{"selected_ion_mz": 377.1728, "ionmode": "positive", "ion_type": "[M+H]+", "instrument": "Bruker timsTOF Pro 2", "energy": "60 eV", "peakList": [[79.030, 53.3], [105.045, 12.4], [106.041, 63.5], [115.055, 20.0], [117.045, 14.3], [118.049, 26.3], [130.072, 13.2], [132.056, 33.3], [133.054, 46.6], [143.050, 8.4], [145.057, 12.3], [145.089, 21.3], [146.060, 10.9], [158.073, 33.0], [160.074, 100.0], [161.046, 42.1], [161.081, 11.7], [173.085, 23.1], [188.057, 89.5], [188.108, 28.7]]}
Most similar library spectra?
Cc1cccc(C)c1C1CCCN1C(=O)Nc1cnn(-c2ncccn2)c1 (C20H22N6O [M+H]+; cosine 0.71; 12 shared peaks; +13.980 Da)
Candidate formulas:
C16H31ClF2O3S (+1.3 ppm), C20H20N6O2 (+2.0 ppm), C12H21F5N6O2 (+2.4 ppm), C14H28ClF3N4S (-5.3 ppm), C16H28ClF3O4 (+7.2 ppm); 93 CHNOPSFCl formulas within 10 ppm
What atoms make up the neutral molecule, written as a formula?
C20H20N6O2
Major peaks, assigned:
188.108 C12H14NO+; 188.057 C8H6N5O+; 161.081 C8H9N4+; 145.089 C10H11N+; 133.054 C8H7NO+; 115.055 C9H7+; 105.045 C6H5N2+; 79.030 C4H3N2+
Best-matching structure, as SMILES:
COc1ccc2c(c1)C1(CC1)CN(C(=O)Nc1cnn(-c3ncccn3)c1)C2
